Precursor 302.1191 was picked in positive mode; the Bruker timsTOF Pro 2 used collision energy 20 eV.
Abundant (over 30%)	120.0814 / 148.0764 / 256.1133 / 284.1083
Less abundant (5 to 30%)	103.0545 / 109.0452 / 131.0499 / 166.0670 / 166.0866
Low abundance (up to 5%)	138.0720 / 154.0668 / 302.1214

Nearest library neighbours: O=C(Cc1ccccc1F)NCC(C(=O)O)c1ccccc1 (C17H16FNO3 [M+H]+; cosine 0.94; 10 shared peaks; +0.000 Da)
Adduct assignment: [M+H]+
Formula: C17H16FNO3
Groups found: carboxylic acid, amide, benzene ring, aryl fluoride
What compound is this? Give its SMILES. O=C(Cc1ccc(F)cc1)NCC(C(=O)O)c1ccccc1
